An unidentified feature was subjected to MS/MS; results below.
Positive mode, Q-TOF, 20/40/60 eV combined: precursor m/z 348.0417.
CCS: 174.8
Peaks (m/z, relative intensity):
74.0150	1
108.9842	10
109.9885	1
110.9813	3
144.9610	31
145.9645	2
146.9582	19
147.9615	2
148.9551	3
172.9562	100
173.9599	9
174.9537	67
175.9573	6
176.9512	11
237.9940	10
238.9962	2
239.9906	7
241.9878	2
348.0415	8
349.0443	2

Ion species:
[M+H]+
MONOISOTOPIC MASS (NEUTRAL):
347.0341
Which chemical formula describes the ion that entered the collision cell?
C15H12Cl2N5O+
Top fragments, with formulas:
237.9940 C10H6Cl2N3+; 172.9562 C7H3Cl2O+; 144.9610 C6H3Cl2+; 108.9842 C6H2Cl+
m/z 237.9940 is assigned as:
C10H6Cl2N3+
What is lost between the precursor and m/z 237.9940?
C5H6N2O
State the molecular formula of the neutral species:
C15H11Cl2N5O
Note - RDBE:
12
Functional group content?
amide; benzene ring; pyrazole; aryl chloride
Please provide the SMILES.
Cc1ccc(-n2nccc2NC(=O)c2ccc(Cl)cc2Cl)nn1
